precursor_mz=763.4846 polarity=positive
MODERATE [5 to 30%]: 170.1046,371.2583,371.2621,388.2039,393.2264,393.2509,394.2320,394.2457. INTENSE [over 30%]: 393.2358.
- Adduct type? [2M+Na]+
- What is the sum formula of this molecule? C20H30N6O
- Major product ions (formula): 393.2358 C20H30N6NaO+
- Total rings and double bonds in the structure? 9
- Structure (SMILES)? CCn1cnc2c(NC3CC(NC(=O)CCCC4CCCC4)C3)ncnc21
- Instrument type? Bruker timsTOF Pro 2
- Collision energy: 20/40/60 eV combined
- Collision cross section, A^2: 282.3
